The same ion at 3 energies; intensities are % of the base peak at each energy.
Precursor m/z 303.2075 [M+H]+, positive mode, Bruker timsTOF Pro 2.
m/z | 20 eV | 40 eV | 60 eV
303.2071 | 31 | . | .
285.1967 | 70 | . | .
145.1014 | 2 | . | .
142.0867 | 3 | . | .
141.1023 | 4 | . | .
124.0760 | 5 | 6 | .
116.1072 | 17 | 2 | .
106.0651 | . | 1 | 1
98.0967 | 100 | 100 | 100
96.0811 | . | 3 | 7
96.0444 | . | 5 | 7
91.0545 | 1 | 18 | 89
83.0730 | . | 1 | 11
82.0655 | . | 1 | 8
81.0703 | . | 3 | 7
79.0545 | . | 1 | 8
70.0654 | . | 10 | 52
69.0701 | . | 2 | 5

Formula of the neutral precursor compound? C18H26N2O2
State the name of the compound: 3-hydroxy-3-methyl-N-[(1-phenylcyclobutyl)methyl]piperidine-1-carboxamide
Enter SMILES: CC1(O)CCCN(C(=O)NCC2(c3ccccc3)CCC2)C1
